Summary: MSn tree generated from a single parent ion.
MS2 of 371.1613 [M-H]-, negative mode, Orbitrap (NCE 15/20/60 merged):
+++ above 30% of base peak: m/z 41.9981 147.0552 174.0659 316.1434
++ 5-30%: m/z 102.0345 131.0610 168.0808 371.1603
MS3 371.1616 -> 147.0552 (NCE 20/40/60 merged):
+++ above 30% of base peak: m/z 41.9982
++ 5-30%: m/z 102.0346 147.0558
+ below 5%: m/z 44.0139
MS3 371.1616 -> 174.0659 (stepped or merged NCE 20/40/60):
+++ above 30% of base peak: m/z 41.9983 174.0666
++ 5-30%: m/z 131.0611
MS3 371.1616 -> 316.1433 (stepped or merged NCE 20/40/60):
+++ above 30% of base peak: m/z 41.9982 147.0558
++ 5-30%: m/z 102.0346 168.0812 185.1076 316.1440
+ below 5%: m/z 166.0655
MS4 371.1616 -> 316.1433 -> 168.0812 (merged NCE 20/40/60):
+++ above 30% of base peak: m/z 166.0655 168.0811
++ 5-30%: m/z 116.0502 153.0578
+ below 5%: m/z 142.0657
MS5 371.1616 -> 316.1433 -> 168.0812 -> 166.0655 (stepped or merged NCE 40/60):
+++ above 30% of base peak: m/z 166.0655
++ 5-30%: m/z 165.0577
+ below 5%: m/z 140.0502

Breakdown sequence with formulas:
C21H19N6O- -(C15H14NO)-> C6H5N5-
- What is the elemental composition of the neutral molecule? C21H20N6O
- Identify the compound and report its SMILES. O=C(NC1CCCc2c1[nH]c1ccccc21)C(c1ccccc1)n1cnnn1
